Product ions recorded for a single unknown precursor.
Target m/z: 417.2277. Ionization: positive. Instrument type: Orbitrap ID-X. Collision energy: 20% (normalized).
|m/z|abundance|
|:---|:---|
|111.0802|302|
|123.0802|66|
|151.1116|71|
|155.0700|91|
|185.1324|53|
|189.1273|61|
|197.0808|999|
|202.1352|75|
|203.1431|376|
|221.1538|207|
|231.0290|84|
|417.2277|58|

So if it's [M+H-H2O]+, the molecule itself is 417.2277 + 17.0033 = 434.2310 Da.
Within 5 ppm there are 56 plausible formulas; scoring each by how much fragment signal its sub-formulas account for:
C17H34N6O5S -0.3 ppm, 100%
C24H34O7 +1.2 ppm, 100%
C22H36F2O4S +1.7 ppm, 100%
Result: C24H34O7 (+1.2 ppm, RDBE 8). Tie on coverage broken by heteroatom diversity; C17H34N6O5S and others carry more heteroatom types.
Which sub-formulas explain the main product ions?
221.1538 C14H21O2+, loss of C10H12O4
203.1431 C14H19O+, loss of C10H14O5
202.1352 C14H18O+, loss of C10H15O5
197.0808 C10H13O4+, loss of C14H20O2
155.0700 C8H11O3+, loss of C16H22O3
151.1116 C10H15O+, loss of C14H18O5
111.0802 C7H11O+, loss of C17H22O5
Pieces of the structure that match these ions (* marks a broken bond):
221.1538 *C(*)C(C)=CC(C)=CC1(C)OC(C)C2(C)OC12
197.0808 *C(C)(O)c1oc(=O)c(C)c(OC)c1C
155.0700 *c1oc(=O)c(C)c(OC)c1C
111.0802 *C=C(C)C=C(C)C(*)O
npclassifier: Polyketides > Linear polyketides
We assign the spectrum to Verrucosidinol, formula C24H34O7, SMILES COc1c(C)c(C(C)(O)C(O)C(C)=CC(C)=CC2(C)OC(C)C3(C)OC23)oc(=O)c1C.
